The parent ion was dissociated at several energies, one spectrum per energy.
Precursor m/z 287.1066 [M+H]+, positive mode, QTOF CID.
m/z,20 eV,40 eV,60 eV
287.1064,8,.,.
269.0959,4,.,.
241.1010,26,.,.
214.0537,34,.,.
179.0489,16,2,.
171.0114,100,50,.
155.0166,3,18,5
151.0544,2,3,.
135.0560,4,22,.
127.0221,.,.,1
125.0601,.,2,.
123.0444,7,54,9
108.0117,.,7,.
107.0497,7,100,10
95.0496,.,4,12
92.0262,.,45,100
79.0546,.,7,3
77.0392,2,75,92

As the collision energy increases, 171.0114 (C7H7O3S+) gives way to 92.0262 (C6H4O+) as the dominant ion.
Q: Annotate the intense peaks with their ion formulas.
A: 241.1010 C11H17N2O2S+, 214.0537 C9H12NO3S+, 179.0489 C5H11N2O3S+, 171.0114 C7H7O3S+, 155.0166 C7H7O2S+, 107.0497 C7H7O+, 95.0496 C6H7O+, 92.0262 C6H4O+
Q: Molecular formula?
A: C12H18N2O4S
Q: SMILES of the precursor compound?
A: COc1ccc(S(=O)(=O)NC(C)C(=O)N(C)C)cc1
Q: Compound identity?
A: 2-(4-methoxybenzenesulfonamido)-N,N-dimethylpropanamide
